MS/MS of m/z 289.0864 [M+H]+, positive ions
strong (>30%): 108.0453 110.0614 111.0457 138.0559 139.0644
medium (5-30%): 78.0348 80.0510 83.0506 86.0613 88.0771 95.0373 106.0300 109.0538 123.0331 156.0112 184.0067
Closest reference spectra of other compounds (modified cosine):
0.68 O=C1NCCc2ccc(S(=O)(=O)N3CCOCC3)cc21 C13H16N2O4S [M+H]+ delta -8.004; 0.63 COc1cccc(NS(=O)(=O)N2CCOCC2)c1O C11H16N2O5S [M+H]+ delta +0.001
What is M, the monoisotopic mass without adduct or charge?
288.0780
Q: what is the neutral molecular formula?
C11H16N2O5S
Write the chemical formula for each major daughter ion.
139.0644 C7H9NO2+; 138.0559 C7H8NO2+; 111.0457 C6H7O2+; 110.0614 C6H8NO+; 108.0453 C6H6NO+; 106.0300 C6H4NO+; 95.0373 C5H5NO+; 88.0771 C4H10NO+
2D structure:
COc1cc(O)cc(NS(=O)(=O)N2CCOCC2)c1
Instrument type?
Bruker timsTOF Pro 2
Collision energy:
40 eV
CCS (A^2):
163.4
